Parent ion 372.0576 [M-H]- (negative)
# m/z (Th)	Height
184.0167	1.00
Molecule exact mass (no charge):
373.0652
Formula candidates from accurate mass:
C18H16ClN3O2S (-0.8 ppm), C13H16ClF4N3OS (+2.7 ppm), C11H12F5N5O2S (+4.5 ppm), C14H14F6NO2P (-4.7 ppm); 73 CHNOPSFCl formulas within 5 ppm
Formula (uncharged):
C18H16ClN3O2S
Q: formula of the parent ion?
C18H15ClN3O2S-
Product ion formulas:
184.0167 C8H7ClNO2-
Substructures:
amide; methoxy; benzene ring; pyridine; thiazole; aryl chloride
Annotated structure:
COc1cc(Cl)cc(C(=O)NCCc2nc(-c3ccccn3)cs2)c1
Instrument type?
Orbitrap ID-X
Collision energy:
NCE 15/20/60 merged
